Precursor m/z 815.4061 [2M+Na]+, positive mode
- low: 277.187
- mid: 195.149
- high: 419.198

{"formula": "C20H32N2O4S", "smiles": "CC(C)CC(CNC(=O)C1(S(=O)(=O)c2ccccc2)CCOCC1)N(C)C", "instrument": "Bruker timsTOF Pro 2", "collision_energy": "60 eV", "ccs": "284.5"}
